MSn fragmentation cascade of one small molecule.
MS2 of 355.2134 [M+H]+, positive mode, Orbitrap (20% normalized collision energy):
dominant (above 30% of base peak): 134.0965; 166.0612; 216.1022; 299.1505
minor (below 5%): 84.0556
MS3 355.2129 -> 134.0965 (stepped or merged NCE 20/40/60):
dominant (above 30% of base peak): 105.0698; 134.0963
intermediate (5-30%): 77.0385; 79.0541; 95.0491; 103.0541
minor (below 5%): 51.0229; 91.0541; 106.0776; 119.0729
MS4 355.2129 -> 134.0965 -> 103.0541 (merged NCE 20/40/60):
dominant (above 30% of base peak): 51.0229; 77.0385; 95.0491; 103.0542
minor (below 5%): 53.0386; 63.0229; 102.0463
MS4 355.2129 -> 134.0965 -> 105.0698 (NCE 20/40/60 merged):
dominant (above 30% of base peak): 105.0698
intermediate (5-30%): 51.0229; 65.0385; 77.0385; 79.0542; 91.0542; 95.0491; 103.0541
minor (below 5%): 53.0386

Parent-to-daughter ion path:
C20H27N4O2+ -(C11H15N3O2)-> C9H12N+ -(CH5N)-> C8H7+
C20H27N4O2+ -(C11H15N3O2)-> C9H12N+ -(CH3N)-> C8H9+
Q: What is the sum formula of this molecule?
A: C20H26N4O2
Q: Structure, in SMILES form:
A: Cc1cccc(N2CC(C(=O)Nc3ccnn3C(C)(C)C)CC2=O)c1C
